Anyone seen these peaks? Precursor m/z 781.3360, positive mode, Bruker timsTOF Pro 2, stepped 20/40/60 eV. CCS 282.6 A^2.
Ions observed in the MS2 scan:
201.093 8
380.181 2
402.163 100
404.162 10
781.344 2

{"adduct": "[2M+Na]+", "formula": "C19H26FN3O2S"}
